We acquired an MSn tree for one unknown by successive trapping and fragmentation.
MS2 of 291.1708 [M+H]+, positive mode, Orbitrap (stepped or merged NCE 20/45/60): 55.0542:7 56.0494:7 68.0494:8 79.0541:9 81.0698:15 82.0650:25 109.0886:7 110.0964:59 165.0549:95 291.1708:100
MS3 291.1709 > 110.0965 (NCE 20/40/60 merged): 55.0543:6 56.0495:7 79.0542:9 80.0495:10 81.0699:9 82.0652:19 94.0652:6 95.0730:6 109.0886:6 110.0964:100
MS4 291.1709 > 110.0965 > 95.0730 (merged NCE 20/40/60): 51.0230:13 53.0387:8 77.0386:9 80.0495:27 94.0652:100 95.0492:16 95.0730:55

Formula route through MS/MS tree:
C16H23N2O3+ -(C9H11NO3)-> C7H12N+ -(CH3)-> C6H9N+
FORMULA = C16H22N2O3
SMILES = COc1ccc(OC)c(C(=O)NC2CN3CCC2CC3)c1
